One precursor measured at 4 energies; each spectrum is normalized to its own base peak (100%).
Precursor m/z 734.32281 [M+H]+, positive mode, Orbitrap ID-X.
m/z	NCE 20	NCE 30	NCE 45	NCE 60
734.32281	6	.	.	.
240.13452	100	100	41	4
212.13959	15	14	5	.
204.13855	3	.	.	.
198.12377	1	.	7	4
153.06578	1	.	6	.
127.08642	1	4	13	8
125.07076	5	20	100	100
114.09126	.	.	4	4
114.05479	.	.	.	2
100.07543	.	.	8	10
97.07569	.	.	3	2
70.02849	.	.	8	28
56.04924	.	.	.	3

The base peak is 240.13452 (C11H18N3O3+) when the collision energy is low and 125.07076 (C6H9N2O+) when it is high.
Fragments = 240.13452 C11H18N3O3+; 212.13959 C10H18N3O2+; 127.08642 C6H11N2O+; 125.07076 C6H9N2O+; 70.02849 C3H4NO+
Formula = C40H49Cl2N5O4
Smiles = CCOc1cc(C(C)(C)C)ccc1C1=NC(C)(c2ccc(Cl)cc2)C(C)(c2ccc(Cl)cc2)N1C(=O)N1CCN(CC(=O)N2CCOCC2)CC1
